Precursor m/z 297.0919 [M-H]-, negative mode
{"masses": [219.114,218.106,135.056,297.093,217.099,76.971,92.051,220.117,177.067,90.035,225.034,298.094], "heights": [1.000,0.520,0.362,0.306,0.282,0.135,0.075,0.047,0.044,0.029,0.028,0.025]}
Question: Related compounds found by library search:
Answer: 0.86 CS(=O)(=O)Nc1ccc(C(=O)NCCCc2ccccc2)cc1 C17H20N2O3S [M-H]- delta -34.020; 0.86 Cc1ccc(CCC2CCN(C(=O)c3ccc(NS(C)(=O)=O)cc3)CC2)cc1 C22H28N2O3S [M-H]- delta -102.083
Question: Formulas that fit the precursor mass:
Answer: C13H24ClFS2 (-0.1 ppm), C13H18N2O4S (+1.5 ppm), C11H17F3N2O2S (+9.7 ppm), C10H22N2O4S2 (-9.8 ppm); 45 CHNOPSFCl formulas within 10 ppm
Question: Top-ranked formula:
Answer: C13H18N2O4S
Question: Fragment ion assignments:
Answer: 219.114 C12H15N2O2-; 218.106 C12H14N2O2-; 217.099 C12H13N2O2-; 177.067 C9H9N2O2-; 135.056 C7H7N2O-; 92.051 C6H6N-; 76.971 CHO2S-
Question: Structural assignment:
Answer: CS(=O)(=O)Nc1cccc(C(=O)NCC2CCCO2)c1
Question: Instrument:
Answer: Bruker timsTOF Pro 2
Question: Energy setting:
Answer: 40 eV
Question: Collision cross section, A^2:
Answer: 169.9
